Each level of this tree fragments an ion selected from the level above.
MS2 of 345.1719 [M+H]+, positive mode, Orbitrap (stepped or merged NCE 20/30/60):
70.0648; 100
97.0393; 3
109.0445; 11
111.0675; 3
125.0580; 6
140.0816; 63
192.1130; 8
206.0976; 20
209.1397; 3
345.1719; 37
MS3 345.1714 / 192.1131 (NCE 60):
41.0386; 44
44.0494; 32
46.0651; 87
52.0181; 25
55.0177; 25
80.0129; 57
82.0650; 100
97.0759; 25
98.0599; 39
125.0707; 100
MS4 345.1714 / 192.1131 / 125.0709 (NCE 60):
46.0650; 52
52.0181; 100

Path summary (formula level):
C18H22FN4O2+, minus C8H8FNO gives C10H14N3O+
1. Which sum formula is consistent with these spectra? C18H21FN4O2
2. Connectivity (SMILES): CN(C)c1ccc(OC2CCN(C(=O)Cc3ccc(F)cc3)C2)nn1
